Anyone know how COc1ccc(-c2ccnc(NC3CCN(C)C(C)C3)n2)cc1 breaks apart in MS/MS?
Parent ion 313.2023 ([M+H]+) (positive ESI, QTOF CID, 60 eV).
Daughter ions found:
+++ (over 30%) at m/z 112.113, 159.080, 184.087, 187.075, 202.098.
++ (5 to 30%) at m/z 69.070, 110.096, 133.065, 142.052, 144.068, 170.050, 185.071, 185.095, 196.088, 197.094, 213.089, 225.089, 228.114.
